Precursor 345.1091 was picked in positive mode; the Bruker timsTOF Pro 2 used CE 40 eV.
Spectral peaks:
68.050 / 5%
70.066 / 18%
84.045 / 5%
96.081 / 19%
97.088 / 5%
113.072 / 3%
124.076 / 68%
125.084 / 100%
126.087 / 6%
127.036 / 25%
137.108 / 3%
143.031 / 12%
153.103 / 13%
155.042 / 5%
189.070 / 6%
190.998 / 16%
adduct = [M+H]+
formula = C15H18F2N2O3S
smiles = C=CCN1CCC(N(C)S(=O)(=O)c2cc(F)c(C)cc2F)C1=O
